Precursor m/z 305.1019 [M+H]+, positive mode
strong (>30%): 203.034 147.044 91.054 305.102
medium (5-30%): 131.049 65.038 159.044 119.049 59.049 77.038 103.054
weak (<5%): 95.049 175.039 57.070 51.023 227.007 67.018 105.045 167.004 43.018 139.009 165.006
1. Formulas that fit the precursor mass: C16H16O6 (-0.2 ppm), C7H18F2N6OS2 (-1.8 ppm), C15H11F3N4 (+3.4 ppm); 31 CHNOPSFCl formulas within 5 ppm
2. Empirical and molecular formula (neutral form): C16H16O6
3. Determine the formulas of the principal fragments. 203.034 C11H7O4+, 159.044 C10H7O2+, 77.038 C6H5+, 65.038 C5H5+, 59.049 C3H7O+
4. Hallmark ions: 77.038 = phenyl, 57.070 = butyl cation
5. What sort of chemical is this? Coumarins and derivatives
6. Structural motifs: alcohol, benzene ring, furan
7. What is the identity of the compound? Oxypeucedanin
8. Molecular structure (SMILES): c1c2occc2c(OCC(O)C(C)(C)O)c2ccc(=O)oc12
9. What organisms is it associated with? Prangos pabularia, Prangos latiloba, Prangos bucharica, Angelica dahurica and 10 more
10. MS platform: Orbitrap ID-X, MSn scans merged into one pseudo-MS2
11. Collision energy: stepped or merged NCE 20/30/40/60
